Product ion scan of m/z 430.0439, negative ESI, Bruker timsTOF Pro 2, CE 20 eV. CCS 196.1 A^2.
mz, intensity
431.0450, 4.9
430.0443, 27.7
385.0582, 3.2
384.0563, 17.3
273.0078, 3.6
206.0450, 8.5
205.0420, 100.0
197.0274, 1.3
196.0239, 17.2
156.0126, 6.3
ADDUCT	[M-H]-
FORMULA	C20H15ClFN3O3S
GROUPS	amide; thioether; benzene ring; aryl fluoride; aryl chloride
SMILES	O=C(Nc1cccc(F)c1)C1CSCN1C(=O)c1cc(-c2cccc(Cl)c2)no1
